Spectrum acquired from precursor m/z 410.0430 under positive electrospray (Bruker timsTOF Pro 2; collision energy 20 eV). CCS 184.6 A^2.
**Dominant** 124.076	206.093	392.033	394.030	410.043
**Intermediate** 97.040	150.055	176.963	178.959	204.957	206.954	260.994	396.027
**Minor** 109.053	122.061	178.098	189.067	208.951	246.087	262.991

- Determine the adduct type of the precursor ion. [M+H]+
- MONOISOTOPIC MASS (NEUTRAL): 409.0345
- Parent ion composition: C16H14Cl2N5O4+
- Assign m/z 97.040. C4H5N2O+
- Neutral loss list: H2O (water) to 392.033
- Top-ranked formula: C16H13Cl2N5O4
- Sum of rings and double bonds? 12
- Resolved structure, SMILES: COc1ccccc1NC(=O)Cc1noc(Cn2ncc(Cl)c(Cl)c2=O)n1
